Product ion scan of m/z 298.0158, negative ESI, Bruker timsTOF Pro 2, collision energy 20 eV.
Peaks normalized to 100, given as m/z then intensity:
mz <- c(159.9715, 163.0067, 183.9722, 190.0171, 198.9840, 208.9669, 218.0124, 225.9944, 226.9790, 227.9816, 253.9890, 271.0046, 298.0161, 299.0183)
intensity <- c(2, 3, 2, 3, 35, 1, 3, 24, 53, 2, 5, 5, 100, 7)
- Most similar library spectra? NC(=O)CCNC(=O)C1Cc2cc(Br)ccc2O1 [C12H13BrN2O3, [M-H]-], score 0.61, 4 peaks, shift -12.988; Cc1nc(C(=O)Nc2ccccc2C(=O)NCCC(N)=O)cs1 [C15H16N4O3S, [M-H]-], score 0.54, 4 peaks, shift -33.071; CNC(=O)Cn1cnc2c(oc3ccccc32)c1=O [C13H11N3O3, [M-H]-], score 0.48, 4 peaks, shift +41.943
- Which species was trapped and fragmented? [M-H]-
- Provide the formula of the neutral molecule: C12H11Cl2N3O2
- Precursor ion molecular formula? C12H10Cl2N3O2-
- Write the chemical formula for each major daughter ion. 253.9890 C10H6Cl2N3O-; 225.9944 C9H6Cl2N3-; 190.0171 C9H5ClN3-
- Write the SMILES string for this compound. CC(O)C(=O)Nc1cnn(-c2ccc(Cl)cc2Cl)c1
